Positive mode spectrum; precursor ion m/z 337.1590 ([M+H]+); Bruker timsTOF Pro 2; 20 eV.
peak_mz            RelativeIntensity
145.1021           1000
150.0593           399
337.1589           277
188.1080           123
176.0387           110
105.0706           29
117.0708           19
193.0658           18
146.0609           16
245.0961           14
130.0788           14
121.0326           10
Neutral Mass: 336.1508
Precursor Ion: C17H25N2O3S+
Formula: C17H24N2O3S
Rdbe: 7
Name: N-[cyclopropyl(2-methylphenyl)methyl]-1,1-dioxo-1lambda6,4-thiazepane-4-carboxamide
Smiles: Cc1ccccc1C(NC(=O)N1CCCS(=O)(=O)CC1)C1CC1
